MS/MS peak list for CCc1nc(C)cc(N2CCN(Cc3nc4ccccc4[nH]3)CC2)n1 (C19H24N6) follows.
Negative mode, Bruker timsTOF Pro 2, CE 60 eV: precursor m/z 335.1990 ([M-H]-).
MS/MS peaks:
idx|m/z (Th)|rel. int.|label
1|172.085|28|
2|136.089|279|C7H10N3-
3|135.094|21|C8H11N2-
4|131.061|86|C8H7N2-
5|130.054|999|C8H6N2-
6|121.065|24|C6H7N3-
7|117.044|43|C7H5N2-
